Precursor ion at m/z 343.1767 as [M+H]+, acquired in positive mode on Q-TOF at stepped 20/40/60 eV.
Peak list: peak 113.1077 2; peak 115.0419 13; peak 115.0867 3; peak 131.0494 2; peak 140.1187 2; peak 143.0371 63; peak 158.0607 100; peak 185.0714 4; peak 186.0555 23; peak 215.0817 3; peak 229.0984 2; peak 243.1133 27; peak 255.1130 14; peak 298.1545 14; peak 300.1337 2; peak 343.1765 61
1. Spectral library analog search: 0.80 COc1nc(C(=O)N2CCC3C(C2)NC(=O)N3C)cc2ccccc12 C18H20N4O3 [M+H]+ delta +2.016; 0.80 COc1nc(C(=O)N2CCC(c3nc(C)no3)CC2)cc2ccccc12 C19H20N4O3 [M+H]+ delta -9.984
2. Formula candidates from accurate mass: C10H24ClFN8O2 (-0.2 ppm), C18H22N4O3 (+0.7 ppm), C14H27FO8 (+1.2 ppm), C14H26F3N2O2P (+3.0 ppm), C10H27ClN8OS (-6.7 ppm); 49 CHNOPSFCl formulas within 10 ppm
3. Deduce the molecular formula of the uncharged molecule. C18H22N4O3
4. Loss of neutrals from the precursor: CH3NO (formamide (or NH3 + CO)) to 298.1545
5. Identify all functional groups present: amide; methoxy; tertiary amine; benzene ring; pyridine
6. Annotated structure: COc1nc(C(=O)N2CCCN(CC(N)=O)CC2)cc2ccccc12
